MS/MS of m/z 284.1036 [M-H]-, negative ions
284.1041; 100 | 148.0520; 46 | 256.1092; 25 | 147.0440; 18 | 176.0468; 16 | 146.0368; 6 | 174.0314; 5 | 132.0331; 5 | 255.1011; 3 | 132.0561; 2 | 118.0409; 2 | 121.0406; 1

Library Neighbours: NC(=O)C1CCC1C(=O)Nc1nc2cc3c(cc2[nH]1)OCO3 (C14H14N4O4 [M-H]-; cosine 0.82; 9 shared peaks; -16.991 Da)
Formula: C15H15N3O3
Precursor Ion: C15H14N3O3-
Fragments: 256.1092 C14H14N3O2-, 176.0468 C8H6N3O2-, 174.0314 C8H4N3O2-, 148.0520 C7H6N3O-, 146.0368 C7H4N3O-
Neutral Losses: CO (carbon monoxide) to 256.1092
Rdbe: 10
Smiles: O=C(Nc1nc2cc3c(cc2[nH]1)OCO3)C1C2CCCC21
Instrument: Bruker timsTOF Pro 2
Collision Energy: stepped 20/40/60 eV
Ccs: 168.4
